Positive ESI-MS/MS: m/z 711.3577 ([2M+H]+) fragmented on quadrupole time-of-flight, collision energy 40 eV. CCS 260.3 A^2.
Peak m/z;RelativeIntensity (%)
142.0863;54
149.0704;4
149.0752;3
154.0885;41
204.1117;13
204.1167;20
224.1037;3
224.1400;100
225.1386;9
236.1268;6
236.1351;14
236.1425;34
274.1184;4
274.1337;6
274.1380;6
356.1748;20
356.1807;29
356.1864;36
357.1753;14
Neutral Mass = 355.1757
Formula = C17H21N7O2
Smiles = COCCN1C(=O)CC(CNc2cnc(C#N)cn2)C1c1cnn(C)c1
